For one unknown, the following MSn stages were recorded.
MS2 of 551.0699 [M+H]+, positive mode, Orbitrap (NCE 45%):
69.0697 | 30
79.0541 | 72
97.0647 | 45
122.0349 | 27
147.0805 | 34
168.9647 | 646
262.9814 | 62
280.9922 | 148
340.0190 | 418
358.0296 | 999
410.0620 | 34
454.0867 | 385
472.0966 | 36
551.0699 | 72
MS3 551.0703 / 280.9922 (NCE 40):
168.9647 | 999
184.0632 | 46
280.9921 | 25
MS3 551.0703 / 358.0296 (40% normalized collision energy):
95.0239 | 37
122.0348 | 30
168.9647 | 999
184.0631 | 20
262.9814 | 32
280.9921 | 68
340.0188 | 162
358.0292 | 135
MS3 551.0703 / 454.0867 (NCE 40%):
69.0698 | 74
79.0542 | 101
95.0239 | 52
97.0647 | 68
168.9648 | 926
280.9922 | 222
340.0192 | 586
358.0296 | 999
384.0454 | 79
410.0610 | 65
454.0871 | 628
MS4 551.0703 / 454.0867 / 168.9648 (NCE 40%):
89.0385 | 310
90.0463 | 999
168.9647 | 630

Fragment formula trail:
C21H24BrN6O5S+, minus C6H11NO4S gives C15H13BrN5O+
C21H24BrN6O5S+, minus H3NO3S gives C21H21BrN5O2+, minus C14H15N5O2 gives C7H6Br+
formula: C21H23BrN6O5S
smiles: NS(=O)(=O)OCC1CC(Nc2ncncc2C(=O)c2ccn(Cc3cccc(Br)c3)n2)CC1O
